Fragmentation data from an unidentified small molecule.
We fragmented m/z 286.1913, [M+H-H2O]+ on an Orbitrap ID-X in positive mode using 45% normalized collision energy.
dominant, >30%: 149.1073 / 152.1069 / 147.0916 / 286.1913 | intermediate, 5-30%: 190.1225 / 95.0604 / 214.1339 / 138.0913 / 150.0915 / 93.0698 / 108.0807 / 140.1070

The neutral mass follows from [M+H-H2O]+ as 286.1913 + 17.0033 = 303.1946 Da.
Note: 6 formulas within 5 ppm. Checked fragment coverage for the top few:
C17H25N3O2 -0.3 ppm, 100%
C12H25F4N3O +4.0 ppm, 4%
C14H26FN3O3 -4.1 ppm, 67%
C10H22FN9O +4.8 ppm, 62%
Record: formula C17H25N3O2; mass accuracy -0.3 ppm; RDBE 7; chosen by fragment support.
Sub-formulas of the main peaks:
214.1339 C13H16N3+, loss of C4H8O
190.1225 C12H16NO+, loss of C5H8N2
152.1069 C9H14NO+, loss of C8H10N2
150.0915 C9H12NO+, loss of C8H12N2
149.1073 C9H13N2+, loss of C8H11NO
147.0916 C9H11N2+, loss of C8H13NO
138.0913 C8H12NO+, loss of C9H12N2
95.0604 C5H7N2+, loss of C12H17NO
93.0698 C7H9+, loss of C10H15N3O
Fragment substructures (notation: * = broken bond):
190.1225 *CCC(*)CN1CC2CC3CC2C1C3O
152.1069 *CN1CC2CC3CC2C1C3O
150.0915 *CN1CC2CC3CC2C1C3O
138.0913 *N1CC2CC3CC2C1C3O
Solution: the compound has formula C17H25N3O2 and SMILES Cn1nccc1C1OCCC1CN1CC2CC3CC2C1C3O.
